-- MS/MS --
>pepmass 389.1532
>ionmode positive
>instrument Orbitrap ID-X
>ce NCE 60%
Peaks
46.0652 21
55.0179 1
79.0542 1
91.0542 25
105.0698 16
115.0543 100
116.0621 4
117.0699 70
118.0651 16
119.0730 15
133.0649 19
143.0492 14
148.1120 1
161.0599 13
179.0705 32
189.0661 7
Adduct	[M+H]+
Formula	C20H24N2O4S
Fragments	133.0649 C9H9O+, 119.0730 C8H9N+, 118.0651 C8H8N+, 117.0699 C9H9+, 115.0543 C9H7+, 105.0698 C8H9+, 91.0542 C7H7+, 46.0652 C2H8N+
Smiles	CN(C)C(CNS(=O)(=O)c1cc(C(=O)O)cc2c1CCC2)c1ccccc1
